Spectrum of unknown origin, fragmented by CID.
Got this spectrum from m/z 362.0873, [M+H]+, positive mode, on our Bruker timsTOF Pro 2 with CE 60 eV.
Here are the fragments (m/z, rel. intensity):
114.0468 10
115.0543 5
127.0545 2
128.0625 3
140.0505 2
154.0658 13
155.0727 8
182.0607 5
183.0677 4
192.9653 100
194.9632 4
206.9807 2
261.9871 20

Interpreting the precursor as [M+H]+ gives M = 362.0873 - 1.0073, i.e. 361.0800 Da.
The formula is C17H20BrN3O (+2.9 ppm, RDBE 9).
How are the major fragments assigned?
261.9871 C12H9BrNO+, loss of C5H12N2
183.0677 C12H9NO+, loss of C5H12BrN2
182.0607 C12H8NO+, loss of C5H13BrN2
155.0727 C11H9N+, loss of C6H12BrN2O
154.0658 C11H8N+, loss of C6H13BrN2O
Answer: C17H20BrN3O, Cn1c(C(=O)N2CCC(CN)C2)ccc1-c1ccccc1Br
Other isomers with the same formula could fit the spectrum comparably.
